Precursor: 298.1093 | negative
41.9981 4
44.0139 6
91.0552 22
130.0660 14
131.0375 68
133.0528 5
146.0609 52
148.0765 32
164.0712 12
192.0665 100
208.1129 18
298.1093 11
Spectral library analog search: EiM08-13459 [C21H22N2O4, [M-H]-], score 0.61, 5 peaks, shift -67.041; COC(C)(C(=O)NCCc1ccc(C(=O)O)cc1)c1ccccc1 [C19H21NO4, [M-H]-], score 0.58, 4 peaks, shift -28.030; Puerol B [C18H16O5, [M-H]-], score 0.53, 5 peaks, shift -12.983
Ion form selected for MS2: [M+HCOO]-
Which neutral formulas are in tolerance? C11H18F3NS (-0.4 ppm), C10H21Cl2N3 (-0.6 ppm), C13H16FNO3 (-1.3 ppm), C8H17ClFN5O (+2.1 ppm), C16H15NO2 (+3.2 ppm); 9 CHNOPSFCl formulas within 5 ppm
Which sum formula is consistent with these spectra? C16H15NO2
Deduce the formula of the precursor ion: C17H16NO4-
Report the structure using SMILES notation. O=C1CNC(c2ccccc2)C(c2ccccc2)O1
MS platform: Orbitrap ID-X, MSn scans merged into one pseudo-MS2
CE: stepped or merged NCE 20/30/40/60
